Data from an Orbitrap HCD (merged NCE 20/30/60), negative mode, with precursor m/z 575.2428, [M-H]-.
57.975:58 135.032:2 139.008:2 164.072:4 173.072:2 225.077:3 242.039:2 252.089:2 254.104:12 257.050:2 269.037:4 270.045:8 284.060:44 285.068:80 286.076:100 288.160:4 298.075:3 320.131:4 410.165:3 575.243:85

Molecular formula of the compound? C30H36N6O4S. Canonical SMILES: CCOC(=O)c1cccc(NC(=O)CCCCCCCSc2nnc(Cc3nn(C)c(=O)c4ccccc34)n2C)c1. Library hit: IL-15-IN-1.
